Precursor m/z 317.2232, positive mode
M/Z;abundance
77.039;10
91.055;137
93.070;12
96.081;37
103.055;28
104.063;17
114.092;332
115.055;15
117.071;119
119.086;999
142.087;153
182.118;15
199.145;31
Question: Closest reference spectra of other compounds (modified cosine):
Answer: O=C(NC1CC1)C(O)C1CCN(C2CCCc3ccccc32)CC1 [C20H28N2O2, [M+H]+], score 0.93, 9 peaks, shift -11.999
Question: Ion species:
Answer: [M+H]+
Question: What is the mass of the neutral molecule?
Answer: 316.2151
Question: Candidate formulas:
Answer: C12H28N8S (+0.5 ppm), C17H33O3P (-2.6 ppm), C19H28N2O2 (+2.7 ppm), C14H28F4N2O (+6.8 ppm); 12 CHNOPSFCl formulas within 10 ppm
Question: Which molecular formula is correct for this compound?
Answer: C19H28N2O2
Question: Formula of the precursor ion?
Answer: C19H29N2O2+
Question: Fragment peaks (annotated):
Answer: 142.087 C7H12NO2+; 119.086 C9H11+; 114.092 C6H12NO+
Question: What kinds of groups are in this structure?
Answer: amide; alcohol; tertiary amine; benzene ring; piperidine
Question: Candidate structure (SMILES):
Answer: C(C)(c1ccccc1C)N1CCC(C(O)C(=O)NC2CC2)CC1
Question: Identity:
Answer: N-cyclopropyl-2-hydroxy-2-{1-[1-(2-methylphenyl)ethyl]piperidin-4-yl}acetamide
Question: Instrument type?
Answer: Bruker timsTOF Pro 2
Question: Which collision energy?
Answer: 40 eV
Question: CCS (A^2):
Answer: 175.9
